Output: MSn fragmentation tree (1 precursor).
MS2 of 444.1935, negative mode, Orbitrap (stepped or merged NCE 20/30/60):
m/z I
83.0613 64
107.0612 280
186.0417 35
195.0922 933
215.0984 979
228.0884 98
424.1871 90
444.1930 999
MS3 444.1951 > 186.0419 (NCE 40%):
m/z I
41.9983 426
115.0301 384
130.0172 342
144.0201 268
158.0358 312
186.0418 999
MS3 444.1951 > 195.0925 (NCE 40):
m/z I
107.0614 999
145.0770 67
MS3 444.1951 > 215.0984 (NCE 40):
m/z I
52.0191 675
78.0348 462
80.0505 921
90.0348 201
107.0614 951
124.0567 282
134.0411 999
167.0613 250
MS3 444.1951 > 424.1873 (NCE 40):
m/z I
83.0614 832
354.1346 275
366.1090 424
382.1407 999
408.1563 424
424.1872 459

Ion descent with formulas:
C24H23FN7O- -(C16H19FN2)-> C8H4N5O-
C24H23FN7O- -(C11H12FN5O)-> C13H11N2-
C24H23FN7O- -(C11H11N5O)-> C13H12FN2-
C24H23FN7O- -(FH)-> C24H22N7O-
Adduct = [M-H]-
Formula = C24H24FN7O
Class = Organoheterocyclic compounds > Azoles > Imidazoles
Name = Selonsertib
Smiles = n1(C(C)C)cnnc1-c1cccc(NC(=O)c2cc(-n3cnc(C4CC4)c3)c(C)cc2F)n1
